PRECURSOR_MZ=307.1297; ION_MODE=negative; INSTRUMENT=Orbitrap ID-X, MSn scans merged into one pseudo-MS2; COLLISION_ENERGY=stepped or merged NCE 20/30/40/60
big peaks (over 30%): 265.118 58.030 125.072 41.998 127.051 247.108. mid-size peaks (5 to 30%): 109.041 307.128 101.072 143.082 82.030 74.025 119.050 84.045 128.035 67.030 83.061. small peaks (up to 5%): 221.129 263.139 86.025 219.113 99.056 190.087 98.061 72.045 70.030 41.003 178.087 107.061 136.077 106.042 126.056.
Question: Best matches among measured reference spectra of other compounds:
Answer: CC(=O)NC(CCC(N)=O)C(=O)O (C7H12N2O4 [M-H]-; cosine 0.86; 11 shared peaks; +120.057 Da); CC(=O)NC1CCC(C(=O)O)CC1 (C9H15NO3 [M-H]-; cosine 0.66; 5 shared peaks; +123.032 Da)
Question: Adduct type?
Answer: [M-H]-
Question: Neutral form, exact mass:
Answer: 308.1372
Question: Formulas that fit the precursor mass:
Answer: C15H20N2O5 (-0.8 ppm), C10H20F4N2O4 (+3.4 ppm), C8H17F5N6O (-4.6 ppm), C15H23ClF2O2 (+4.9 ppm); 15 CHNOPSFCl formulas within 5 ppm
Question: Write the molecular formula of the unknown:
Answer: C15H20N2O5
Question: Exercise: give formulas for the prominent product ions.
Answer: 265.118 C13H17N2O4-; 127.051 C5H7N2O2-; 125.072 C6H9N2O-; 58.030 C2H4NO-; 41.998 CNO-
Question: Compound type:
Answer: Benzenoids > Phenols > 1-hydroxy-2-unsubstituted benzenoids
Question: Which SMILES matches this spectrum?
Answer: CC(=O)NC(CCC(=O)O)C(=O)NCCc1ccc(O)cc1
